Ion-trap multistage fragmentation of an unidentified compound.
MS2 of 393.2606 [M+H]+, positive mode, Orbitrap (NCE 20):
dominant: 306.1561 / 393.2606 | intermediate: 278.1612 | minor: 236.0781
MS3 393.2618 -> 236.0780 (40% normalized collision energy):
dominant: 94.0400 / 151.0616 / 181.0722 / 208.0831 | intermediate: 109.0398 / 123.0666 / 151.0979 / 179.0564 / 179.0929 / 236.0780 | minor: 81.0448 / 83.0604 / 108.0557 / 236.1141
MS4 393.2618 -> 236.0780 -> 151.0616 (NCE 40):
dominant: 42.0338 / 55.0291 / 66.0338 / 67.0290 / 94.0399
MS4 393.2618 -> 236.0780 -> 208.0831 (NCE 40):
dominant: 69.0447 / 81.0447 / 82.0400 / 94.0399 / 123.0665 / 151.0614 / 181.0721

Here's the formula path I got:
C19H33N6O3+ -(C10H23N)-> C9H10N5O3+ -(C3H3NO2)-> C6H7N4O+
C19H33N6O3+ -(C10H23N)-> C9H10N5O3+ -(CO)-> C8H10N5O2+
1. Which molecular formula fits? C19H32N6O3
2. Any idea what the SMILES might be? CC(C)CCNC(=O)Cn1c(NCCC(C)C)nc2c1c(=O)n(C)c(=O)n2C
